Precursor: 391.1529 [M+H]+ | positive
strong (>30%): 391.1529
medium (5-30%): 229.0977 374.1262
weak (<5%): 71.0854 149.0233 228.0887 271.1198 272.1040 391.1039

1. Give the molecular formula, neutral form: C20H18N6O3
2. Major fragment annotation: 374.1262 C20H16N5O3+
3. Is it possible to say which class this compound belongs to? Organoheterocyclic compounds > Diazines > Pyrimidines and pyrimidine derivatives
4. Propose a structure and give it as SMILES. COc1ccc(-c2cc3nccn3c(Nc3ncccc3C(N)=O)n2)cc1OC
5. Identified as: BAY 61-3606
6. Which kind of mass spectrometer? Orbitrap ID-X
7. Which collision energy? 20% (normalized)
